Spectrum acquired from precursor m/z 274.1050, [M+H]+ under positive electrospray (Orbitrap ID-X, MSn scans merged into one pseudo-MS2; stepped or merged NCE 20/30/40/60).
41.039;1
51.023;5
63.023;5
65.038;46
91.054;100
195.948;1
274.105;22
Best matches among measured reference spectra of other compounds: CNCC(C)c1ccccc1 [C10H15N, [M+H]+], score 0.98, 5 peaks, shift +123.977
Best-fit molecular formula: C13H14F3NO2
Are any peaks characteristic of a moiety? 91.054 = benzyl/tropylium
Any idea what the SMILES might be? O=C(O)C1CN(Cc2ccccc2)CC1C(F)(F)F
